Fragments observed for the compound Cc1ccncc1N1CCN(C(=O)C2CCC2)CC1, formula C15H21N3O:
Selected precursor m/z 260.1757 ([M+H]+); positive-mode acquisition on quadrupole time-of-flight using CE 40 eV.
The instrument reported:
#                      mass/charge            relative abundance [%] assignment
===========================================================================================
1                      83.061                 14                     C4H7N2+
2                      108.081                4                      C7H10N+
3                      119.061                5                      C7H7N2+
4                      121.077                10                     C7H9N2+
5                      123.092                7                      C7H11N2+
6                      124.076                8                      C7H10NO+
7                      135.092                55                     C8H11N2+
8                      147.092                4                      C9H11N2+
9                      176.118                8                      C10H14N3+
10                     178.134                100                    C10H16N3+
11                     189.103                8                      C11H13N2O+
12                     232.145                23                     C13H18N3O+
